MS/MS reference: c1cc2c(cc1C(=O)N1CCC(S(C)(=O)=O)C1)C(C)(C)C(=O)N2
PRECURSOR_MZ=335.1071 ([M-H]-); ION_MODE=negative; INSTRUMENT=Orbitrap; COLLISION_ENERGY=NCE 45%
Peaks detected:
(63.9622 0.060) / (78.9857 0.247) / (159.0691 0.045) / (215.0830 0.327) / (240.0911 0.091) / (255.1146 1.000) / (320.0840 0.041) / (335.1085 0.194)
